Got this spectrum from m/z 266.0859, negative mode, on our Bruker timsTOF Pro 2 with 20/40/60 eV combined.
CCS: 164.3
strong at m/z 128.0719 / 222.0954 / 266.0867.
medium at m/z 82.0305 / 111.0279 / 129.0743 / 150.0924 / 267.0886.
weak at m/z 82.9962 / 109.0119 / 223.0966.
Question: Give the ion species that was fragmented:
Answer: [M-H]-
Question: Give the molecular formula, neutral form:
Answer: C13H17NO3S
Question: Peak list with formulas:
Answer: 222.0954 C12H16NOS-; 150.0924 C9H12NO-; 128.0719 C6H10NO2-; 111.0279 C6H7S-; 82.9962 C4H3S-; 82.0305 C4H4NO-
Question: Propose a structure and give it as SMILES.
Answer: O=C(O)C1CCCN(C(=O)CCc2cccs2)C1
